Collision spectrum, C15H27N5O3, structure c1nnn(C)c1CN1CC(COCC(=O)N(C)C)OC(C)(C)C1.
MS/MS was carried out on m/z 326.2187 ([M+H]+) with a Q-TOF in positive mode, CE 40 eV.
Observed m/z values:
Mz 82.066 Int 7 C5H8N+; Mz 84.082 Int 7 C5H10N+; Mz 86.061 Int 12 C4H8NO+; Mz 94.066 Int 4 C6H8N+
Mz 96.057 Int 3 C4H6N3+; Mz 98.097 Int 27 C6H12N+; Mz 104.072 Int 8 C4H10NO2+; Mz 110.097 Int 8 C7H12N+
Mz 126.092 Int 8 C7H12NO+; Mz 140.108 Int 100 C8H14NO+; Mz 146.083 Int 13 C6H12NO3+; Mz 243.172 Int 19 C12H23N2O3+
Collision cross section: 174.0
